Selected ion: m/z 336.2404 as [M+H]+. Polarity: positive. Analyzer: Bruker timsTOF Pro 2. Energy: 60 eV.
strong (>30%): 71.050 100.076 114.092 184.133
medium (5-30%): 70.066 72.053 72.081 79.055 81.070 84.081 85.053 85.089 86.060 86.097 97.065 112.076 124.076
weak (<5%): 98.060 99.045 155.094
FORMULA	C17H29N5O2
SMILES	CC(c1nnnn1C1CCCCC1)N1CCOC(C2CCCO2)C1
NAME	4-[1-(1-cyclohexyl-1H-1,2,3,4-tetrazol-5-yl)ethyl]-2-(oxolan-2-yl)morpholine
